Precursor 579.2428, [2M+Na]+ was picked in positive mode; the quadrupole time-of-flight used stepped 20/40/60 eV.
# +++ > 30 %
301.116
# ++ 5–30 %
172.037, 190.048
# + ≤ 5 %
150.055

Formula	C14H18N2O4
Fragments	301.116 C14H18N2NaO4+, 172.037 C8H7NNaO2+
Rdbe	7
Smiles	Cc1ccn(CC(=O)NC(CC2CC2)C(=O)O)c(=O)c1
